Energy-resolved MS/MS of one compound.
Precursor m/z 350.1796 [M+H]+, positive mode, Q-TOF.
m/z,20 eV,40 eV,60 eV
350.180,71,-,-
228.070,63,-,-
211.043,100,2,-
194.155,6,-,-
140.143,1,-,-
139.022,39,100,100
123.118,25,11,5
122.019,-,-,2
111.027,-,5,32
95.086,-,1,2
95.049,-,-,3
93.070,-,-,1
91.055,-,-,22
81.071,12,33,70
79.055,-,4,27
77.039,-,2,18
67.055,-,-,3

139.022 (C7H7OS+) becomes the base peak at high energy, while 211.043 (C10H11O3S+) holds that role at low energy.
Q: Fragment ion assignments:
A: 228.070 C10H14NO3S+, 211.043 C10H11O3S+, 139.022 C7H7OS+, 123.118 C9H15+, 111.027 C6H7S+, 91.055 C7H7+, 81.071 C6H9+, 79.055 C6H7+
Q: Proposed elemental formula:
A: C19H27NO3S
Q: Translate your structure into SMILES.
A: Cc1ccc(S(=O)(=O)CCC(=O)NC(C)C2CC3CCC2C3)cc1
Q: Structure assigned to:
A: N-(1-{bicyclo[2.2.1]heptan-2-yl}ethyl)-3-(4-methylbenzenesulfonyl)propanamide
